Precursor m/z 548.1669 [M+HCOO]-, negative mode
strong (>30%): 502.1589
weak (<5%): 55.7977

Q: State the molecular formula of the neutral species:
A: C26H20F3N7O
Q: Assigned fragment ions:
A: 502.1589 C26H19F3N7O-
Q: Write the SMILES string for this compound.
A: Cc1ccc(C(=O)Nc2cccc(C(F)(F)F)c2)cc1Nc1nc(-c2cccnc2)nc2c1cnn2C
Q: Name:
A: NVP-BHG712
Q: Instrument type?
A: Orbitrap ID-X
Q: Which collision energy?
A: NCE 20%
